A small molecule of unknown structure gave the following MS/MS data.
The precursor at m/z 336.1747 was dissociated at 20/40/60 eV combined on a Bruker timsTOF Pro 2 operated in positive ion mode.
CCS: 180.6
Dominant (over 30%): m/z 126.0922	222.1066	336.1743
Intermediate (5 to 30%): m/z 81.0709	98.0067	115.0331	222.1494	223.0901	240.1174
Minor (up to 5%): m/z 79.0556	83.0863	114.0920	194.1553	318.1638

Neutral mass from [M+H]+: 336.1747 - 1.0073 = 335.1674 Da.
Mass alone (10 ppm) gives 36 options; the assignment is C17H25N3O2S, error +2.0 ppm, RDBE 7.
Can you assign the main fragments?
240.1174 C11H18N3OS+, loss of C6H8O
223.0901 C11H15N2OS+, loss of C6H11NO
222.1494 C13H20NO2+, loss of C4H6N2S
222.1066 C11H16N3S+, loss of C6H10O2
126.0922 C7H12NO+, loss of C10H14N2OS
115.0331 C4H7N2S+, loss of C13H19NO2
98.0067 C4H4NS+, loss of C13H22N2O2
The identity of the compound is O=C(NCc1cscn1)C1CCC(NC(=O)C2CCCC2)CC1, formula C17H25N3O2S.
